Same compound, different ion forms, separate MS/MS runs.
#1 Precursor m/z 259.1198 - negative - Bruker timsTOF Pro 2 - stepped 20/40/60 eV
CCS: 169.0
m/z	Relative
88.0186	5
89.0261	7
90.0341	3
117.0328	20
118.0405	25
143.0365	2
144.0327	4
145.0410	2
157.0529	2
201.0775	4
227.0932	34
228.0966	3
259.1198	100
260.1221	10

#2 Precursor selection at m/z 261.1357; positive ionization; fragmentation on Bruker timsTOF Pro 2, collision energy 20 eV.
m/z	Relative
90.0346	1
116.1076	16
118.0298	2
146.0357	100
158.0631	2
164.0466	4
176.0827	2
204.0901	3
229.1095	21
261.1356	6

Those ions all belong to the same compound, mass 260.1271 from 259.1198 as [M-H]-; 260.1284 from 261.1357 as [M+H]+.
What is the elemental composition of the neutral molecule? C13H16N4O2
Q: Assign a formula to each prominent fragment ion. from the [M+H]+ precursor, 229.1095 C12H13N4O+, 146.0357 C7H4N3O+, 116.1076 C6H14NO+
Enter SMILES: COCCN(C(=O)c1cccc2nn[nH]c12)C1CC1
Title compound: N-cyclopropyl-N-(2-methoxyethyl)-1H-1,2,3-benzotriazole-7-carboxamide
